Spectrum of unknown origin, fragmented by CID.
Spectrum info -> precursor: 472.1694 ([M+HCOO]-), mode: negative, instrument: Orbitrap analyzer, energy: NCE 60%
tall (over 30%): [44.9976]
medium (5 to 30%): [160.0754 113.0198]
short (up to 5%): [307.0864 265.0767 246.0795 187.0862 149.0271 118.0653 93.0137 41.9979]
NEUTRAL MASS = 427.1707
PRECURSOR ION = C24H24F2N3O5-
FRAGMENTS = 149.0271 C11H3N-
DIAGNOSTIC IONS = 41.9979 = cyanate
FORMULA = C23H23F2N3O3
RDBE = 13
GROUPS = amide; benzene ring; pyrrolidine; aryl fluoride
NAME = N-[2-(2,6-DIFLUOROBENZOYL)-3-(PYRROLIDINE-1-CARBONYL)-1,2,3,4-TETRAHYDROISOQUINOLIN-7-YL]ACETAMIDE
SMILES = CC(=O)Nc1ccc2c(c1)CN(C(=O)c1c(F)cccc1F)C(C(=O)N1CCCC1)C2
